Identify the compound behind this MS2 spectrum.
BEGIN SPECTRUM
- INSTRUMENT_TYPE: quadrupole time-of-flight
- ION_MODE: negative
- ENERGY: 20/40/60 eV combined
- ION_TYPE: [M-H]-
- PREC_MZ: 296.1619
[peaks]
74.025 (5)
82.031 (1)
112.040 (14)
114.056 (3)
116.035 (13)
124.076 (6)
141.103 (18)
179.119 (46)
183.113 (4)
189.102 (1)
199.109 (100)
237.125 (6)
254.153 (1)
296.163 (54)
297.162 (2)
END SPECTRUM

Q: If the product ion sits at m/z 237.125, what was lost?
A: C2H5NO
Q: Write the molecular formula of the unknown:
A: C14H23N3O4
Q: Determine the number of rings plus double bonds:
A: 5
Q: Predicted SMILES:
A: C1(C)(C)NC(=O)CCC1NC(=O)COC1CN(C(C)=O)C1
Q: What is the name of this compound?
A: 2-[(1-acetylazetidin-3-yl)oxy]-N-(2,2-dimethyl-6-oxopiperidin-3-yl)acetamide
